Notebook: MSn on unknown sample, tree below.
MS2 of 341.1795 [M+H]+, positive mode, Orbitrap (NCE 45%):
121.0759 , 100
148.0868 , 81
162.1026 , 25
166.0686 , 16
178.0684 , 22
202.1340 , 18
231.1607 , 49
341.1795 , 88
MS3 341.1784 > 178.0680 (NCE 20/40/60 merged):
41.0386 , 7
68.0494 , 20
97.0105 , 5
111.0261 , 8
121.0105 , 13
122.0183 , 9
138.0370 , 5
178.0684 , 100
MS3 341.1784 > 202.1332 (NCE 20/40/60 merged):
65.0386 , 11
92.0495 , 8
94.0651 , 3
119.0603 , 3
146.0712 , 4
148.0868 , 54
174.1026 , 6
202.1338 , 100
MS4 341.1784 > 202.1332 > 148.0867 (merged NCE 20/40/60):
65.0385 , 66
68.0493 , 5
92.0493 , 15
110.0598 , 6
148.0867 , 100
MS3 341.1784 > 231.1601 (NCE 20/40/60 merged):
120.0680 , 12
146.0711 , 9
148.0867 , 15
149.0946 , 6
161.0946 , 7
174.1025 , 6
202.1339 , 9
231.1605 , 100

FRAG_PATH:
C19H25N4S+ -(C9H13N3)-> C10H12NS+
C19H25N4S+ -(C7H9NS)-> C12H16N3+ -(C4H6)-> C8H10N3+
C19H25N4S+ -(C6H6S)-> C13H19N4+
Formula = C19H24N4S
Smiles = c1nc(C2CC2)cc(N2CCC(N3CCc4sccc4C3)CC2)n1
